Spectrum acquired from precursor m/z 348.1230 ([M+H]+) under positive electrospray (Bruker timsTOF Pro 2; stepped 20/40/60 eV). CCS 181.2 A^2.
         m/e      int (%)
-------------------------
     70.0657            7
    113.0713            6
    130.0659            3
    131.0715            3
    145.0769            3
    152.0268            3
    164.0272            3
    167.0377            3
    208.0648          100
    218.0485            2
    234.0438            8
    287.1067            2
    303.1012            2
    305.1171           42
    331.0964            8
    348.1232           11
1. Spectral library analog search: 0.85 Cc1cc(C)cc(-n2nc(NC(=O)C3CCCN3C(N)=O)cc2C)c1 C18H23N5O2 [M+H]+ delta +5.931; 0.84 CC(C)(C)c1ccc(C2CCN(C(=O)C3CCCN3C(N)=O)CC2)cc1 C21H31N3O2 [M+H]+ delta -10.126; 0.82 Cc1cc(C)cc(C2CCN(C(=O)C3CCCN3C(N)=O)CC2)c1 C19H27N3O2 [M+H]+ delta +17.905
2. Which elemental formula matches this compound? C16H18ClN5O2
3. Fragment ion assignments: 331.0964 C16H16ClN4O2+, 305.1171 C15H18ClN4O+, 234.0438 C11H9ClN3O+, 208.0648 C10H11ClN3+, 70.0657 C4H8N+
4. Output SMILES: c1(-n2nc(NC(=O)C3CCCN3C(N)=O)cc2C)ccccc1Cl
